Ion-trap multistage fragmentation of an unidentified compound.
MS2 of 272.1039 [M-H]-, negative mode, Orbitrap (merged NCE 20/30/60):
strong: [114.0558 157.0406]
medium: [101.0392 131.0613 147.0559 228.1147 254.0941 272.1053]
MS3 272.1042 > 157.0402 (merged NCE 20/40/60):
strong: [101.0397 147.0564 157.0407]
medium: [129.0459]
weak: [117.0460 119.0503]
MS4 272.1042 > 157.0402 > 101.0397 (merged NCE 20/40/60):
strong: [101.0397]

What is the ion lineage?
C14H14N3O3- -(C5H9NO2)-> C9H5N2O- -(CN2O)-> C8H5-
Formula	C14H15N3O3
Smiles	O=C(O)C1CCCN1C(=O)Cc1[nH]nc2ccccc12
